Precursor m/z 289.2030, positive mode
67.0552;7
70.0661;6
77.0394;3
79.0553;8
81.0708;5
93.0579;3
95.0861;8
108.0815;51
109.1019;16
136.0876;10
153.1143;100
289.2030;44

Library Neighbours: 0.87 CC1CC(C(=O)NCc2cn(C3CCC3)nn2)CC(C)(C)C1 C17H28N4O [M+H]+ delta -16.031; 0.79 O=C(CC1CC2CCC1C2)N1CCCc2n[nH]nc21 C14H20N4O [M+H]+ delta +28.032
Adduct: [M+H]+
Formula: C16H24N4O
Fragments: 153.1143 C7H13N4+, 136.0876 C7H10N3+, 109.1019 C8H13+, 108.0815 C7H10N+, 79.0553 C6H7+
Smiles: O=C(CC1CC2CCC1C2)NCc1cn(C2CCC2)nn1
Instrument: Bruker timsTOF Pro 2
Collision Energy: stepped 20/40/60 eV
Ccs: 177.0
